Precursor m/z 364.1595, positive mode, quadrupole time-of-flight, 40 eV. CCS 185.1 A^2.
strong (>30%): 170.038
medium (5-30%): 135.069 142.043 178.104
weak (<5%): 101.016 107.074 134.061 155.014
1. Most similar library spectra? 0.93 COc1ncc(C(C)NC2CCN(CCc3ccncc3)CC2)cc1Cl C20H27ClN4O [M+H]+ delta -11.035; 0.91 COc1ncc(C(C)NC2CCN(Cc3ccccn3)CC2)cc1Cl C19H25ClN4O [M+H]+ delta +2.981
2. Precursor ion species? [M+H]+
3. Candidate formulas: C20H21N5S (+1.3 ppm), C19H23ClFN3O (+2.4 ppm), C12H25N7O2S2 (+3.1 ppm), C11H21N7O7 (+5.4 ppm), C13H26N5O3PS (+7.8 ppm); 71 CHNOPSFCl formulas within 10 ppm
4. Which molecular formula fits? C19H23ClFN3O
5. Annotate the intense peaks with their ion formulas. 178.104 C11H13FN+, 170.038 C8H9ClNO+, 155.014 C7H6ClNO+
6. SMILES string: COc1ncc(C(C)NC2CCN(c3cccc(F)c3)CC2)cc1Cl
